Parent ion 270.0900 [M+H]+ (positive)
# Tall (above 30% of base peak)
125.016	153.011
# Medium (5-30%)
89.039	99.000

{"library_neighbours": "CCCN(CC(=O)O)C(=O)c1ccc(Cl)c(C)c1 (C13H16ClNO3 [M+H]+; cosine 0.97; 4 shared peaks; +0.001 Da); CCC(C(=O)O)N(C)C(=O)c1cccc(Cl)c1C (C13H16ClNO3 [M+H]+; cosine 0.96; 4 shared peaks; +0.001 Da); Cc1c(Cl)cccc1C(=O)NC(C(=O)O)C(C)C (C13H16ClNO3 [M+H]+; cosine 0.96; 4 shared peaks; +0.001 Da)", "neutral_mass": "269.0819", "candidate_formulas": "C11H15N3O3S (-2.6 ppm), C13H16ClNO3 (+3.2 ppm), C8H17Cl2N5O (+6.3 ppm), C6H10F3N7O2 (-7.7 ppm); 27 CHNOPSFCl formulas within 10 ppm", "formula": "C13H16ClNO3", "precursor_ion": "C13H17ClNO3+", "fragments": "153.011 C8H6ClO+; 125.016 C7H6Cl+; 89.039 C7H5+", "diagnostic_ions": "125.016 = chlorobenzyl", "smiles": "CCC(C(=O)O)N(C)C(=O)c1ccc(C)cc1Cl", "instrument": "Bruker timsTOF Pro 2", "collision_energy": "20/40/60 eV combined", "ccs": "156.6"}
